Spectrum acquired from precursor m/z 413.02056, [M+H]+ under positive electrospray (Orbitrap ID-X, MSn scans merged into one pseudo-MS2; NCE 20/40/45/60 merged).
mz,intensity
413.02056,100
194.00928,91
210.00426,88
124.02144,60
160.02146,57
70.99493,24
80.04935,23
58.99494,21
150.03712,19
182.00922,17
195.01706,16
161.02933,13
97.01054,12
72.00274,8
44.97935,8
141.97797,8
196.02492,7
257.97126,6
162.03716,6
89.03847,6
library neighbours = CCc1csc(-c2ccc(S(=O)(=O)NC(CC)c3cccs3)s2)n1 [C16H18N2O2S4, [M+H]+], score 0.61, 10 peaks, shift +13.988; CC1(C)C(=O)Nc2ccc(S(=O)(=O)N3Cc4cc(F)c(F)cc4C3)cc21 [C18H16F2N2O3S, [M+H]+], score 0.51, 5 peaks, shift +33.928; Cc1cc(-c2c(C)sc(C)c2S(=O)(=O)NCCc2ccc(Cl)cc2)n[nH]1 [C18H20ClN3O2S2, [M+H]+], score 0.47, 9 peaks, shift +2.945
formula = C17H17ClN2O2S3
smiles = Cc1csc(-c2cc(S(=O)(=O)NCCc3ccc(Cl)cc3)c(C)s2)n1
